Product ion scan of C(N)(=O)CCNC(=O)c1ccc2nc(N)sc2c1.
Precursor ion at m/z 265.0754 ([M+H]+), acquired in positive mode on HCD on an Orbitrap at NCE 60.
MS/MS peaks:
+++ >30%: m/z 122.0056; 149.0166 [C7H5N2S+]; 150.0244 [C7H6N2S+]; 177.0116 [C8H5N2OS+]; 206.0383 [C9H8N3OS+]
++ 5-30%: m/z 163.0322 [C8H7N2S+]; 167.0273; 182.0144
+ <5%: m/z 151.0322 [C7H7N2S+]; 179.0273 [C8H7N2OS+]; 194.0383 [C8H8N3OS+]
